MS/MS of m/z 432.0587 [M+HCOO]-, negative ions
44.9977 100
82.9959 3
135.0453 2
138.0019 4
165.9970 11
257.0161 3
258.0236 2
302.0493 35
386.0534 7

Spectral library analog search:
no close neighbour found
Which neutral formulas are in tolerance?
C18H17Cl2F2NO2 (+0.1 ppm), C13H16F3NO7S (+1.4 ppm), C19H17NO4S2 (+1.5 ppm), C14H9F4N5O4 (+3.7 ppm); 87 CHNOPSFCl formulas within 5 ppm
Assigned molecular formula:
C19H17NO4S2
Structure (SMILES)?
O=C(NCC(O)(c1ccsc1)c1cccs1)c1cccc2c1OCCO2
Instrument:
Orbitrap ID-X
Which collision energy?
stepped or merged NCE 15/20/60
